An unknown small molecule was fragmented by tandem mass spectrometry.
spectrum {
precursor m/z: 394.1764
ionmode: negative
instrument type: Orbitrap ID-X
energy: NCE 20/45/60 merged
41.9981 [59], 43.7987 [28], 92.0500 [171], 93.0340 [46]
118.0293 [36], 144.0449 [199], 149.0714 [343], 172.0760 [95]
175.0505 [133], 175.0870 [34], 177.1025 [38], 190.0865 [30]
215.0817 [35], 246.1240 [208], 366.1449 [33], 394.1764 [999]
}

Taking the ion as [M-H]-, the neutral mass is 394.1764 + 1.0073 = 395.1837 Da.
Mass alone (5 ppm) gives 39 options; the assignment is C22H25N3O4, error -2.1 ppm, RDBE 12.
Fragments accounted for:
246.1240 C13H16N3O2-, loss of C9H8O2
175.0505 C9H7N2O2-, loss of C13H17NO2
149.0714 C8H9N2O-, loss of C14H15NO3
144.0449 C9H6NO-, loss of C13H18N2O3
92.0500 C6H6N-, loss of C16H18N2O4
Output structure CCOc1ccccc1C(=O)N1CCCC1C(=O)Nc1cccc(C(=O)NC)c1, formula C22H25N3O4.
